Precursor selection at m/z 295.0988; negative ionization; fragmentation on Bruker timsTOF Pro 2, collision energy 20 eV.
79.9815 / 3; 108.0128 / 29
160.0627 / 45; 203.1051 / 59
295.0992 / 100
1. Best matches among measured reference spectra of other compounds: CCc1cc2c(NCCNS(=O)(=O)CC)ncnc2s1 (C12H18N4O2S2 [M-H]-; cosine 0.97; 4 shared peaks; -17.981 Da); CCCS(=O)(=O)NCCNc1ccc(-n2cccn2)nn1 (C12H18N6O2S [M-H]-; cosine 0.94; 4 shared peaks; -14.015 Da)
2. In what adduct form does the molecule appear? [M-H]-
3. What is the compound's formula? C11H16N6O2S
4. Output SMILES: CCS(=O)(=O)NCCNc1cncc(-n2cccn2)n1
5. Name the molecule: N-(2-{[6-(1H-pyrazol-1-yl)pyrazin-2-yl]amino}ethyl)ethane-1-sulfonamide
